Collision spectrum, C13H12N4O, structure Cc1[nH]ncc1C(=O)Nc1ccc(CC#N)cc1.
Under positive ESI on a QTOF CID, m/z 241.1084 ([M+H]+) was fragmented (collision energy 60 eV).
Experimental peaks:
# +++ (> 30 %)
77.0393 [C6H5+]; 89.0392 [C7H5+]; 106.0658 [C7H8N+]; 109.0401 [C5H5N2O+]
# ++ (5–30 %)
79.0549 [C6H7+]; 82.0295; 83.0610 [C4H7N2+]; 93.0580 [C6H7N+]; 104.0497 [C7H6N+]; 116.0502 [C8H6N+]; 131.0604 [C8H7N2+]
# + (≤ 5 %)
78.0342; 80.0507; 81.0441 [C4H5N2+]; 90.0347 [C6H4N+]; 91.0422 [C6H5N+]; 101.0393 [C8H5+]; 102.0352 [C7H4N+]; 128.0498
